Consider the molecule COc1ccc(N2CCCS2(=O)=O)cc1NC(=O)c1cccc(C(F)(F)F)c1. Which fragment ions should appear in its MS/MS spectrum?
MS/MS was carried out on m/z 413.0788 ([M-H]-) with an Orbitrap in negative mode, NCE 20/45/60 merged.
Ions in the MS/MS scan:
peak 161.035 100
peak 413.078 91 <C18H16F3N2O4S->
peak 321.084 82 <C16H12F3N2O2->
peak 306.061 38
peak 307.069 18
peak 63.962 10 <O2S->
peak 333.085 10 <C17H12F3N2O2->
peak 145.026 10
